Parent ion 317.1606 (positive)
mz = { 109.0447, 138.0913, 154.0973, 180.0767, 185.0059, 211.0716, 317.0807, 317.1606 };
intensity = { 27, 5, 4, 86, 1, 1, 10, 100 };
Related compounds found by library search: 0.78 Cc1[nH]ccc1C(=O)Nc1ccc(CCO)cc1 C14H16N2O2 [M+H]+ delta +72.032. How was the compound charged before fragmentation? [M+H]+. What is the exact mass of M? 316.1535. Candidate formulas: C16H20N4O3 (-0.7 ppm), C13H24ClF3N2O (+1.3 ppm), C9H26ClN6O2P (-3.2 ppm), C11H23F3N4OS (-3.6 ppm), C13H26F2O4S (+4.2 ppm); 20 CHNOPSFCl formulas within 5 ppm. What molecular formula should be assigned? C16H20N4O3. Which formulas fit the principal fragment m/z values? 180.0767 C8H10N3O2+; 154.0973 C7H12N3O+; 138.0913 C8H12NO+. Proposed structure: COc1ccc(NC(=O)Nc2c(C)nc(OC)nc2C)c(C)c1. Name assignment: 1-(4-methoxy-2-methylphenyl)-3-(2-methoxy-4,6-dimethylpyrimidin-5-yl)urea. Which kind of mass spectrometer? Orbitrap ID-X. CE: 20% (normalized).
